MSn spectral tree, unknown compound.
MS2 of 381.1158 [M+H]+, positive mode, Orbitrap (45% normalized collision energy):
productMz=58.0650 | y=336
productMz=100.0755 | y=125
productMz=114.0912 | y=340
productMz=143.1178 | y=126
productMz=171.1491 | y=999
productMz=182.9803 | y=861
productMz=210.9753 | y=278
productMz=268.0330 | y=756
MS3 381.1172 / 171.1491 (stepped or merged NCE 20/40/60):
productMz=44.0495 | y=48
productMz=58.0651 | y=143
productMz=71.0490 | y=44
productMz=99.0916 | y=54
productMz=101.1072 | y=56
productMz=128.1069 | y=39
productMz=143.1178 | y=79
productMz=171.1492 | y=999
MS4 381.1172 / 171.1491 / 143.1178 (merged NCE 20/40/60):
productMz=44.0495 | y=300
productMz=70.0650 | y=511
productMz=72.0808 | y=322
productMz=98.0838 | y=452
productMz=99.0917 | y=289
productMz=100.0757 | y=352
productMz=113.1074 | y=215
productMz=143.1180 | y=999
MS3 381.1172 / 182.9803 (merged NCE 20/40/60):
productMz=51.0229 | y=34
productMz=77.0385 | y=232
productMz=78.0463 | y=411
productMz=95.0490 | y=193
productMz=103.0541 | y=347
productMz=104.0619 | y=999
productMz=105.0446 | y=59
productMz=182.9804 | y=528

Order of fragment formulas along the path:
C18H26BrN2O2+, minus C9H7BrO gives C9H19N2O+, minus C2H4 gives C7H15N2O+
C18H26BrN2O2+, minus C10H18N2O2 gives C8H8Br+
FORMULA: C18H25BrN2O2
SMILES: O=C(CCc1ccccc1Br)N1CCCN(C2CCOC2)CC1
